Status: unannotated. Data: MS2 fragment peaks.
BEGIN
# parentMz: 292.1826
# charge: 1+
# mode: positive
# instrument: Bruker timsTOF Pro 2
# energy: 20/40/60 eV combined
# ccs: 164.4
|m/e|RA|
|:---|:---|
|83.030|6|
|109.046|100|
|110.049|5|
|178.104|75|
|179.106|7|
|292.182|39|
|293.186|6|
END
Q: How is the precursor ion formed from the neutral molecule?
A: [M+H]+
Q: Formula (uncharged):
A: C16H22FN3O
Q: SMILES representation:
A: Fc1ccc(CN2CCCC2C(=O)N2CCC(N)C2)cc1
Q: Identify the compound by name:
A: 1-{1-[(4-fluorophenyl)methyl]pyrrolidine-2-carbonyl}pyrrolidin-3-amine
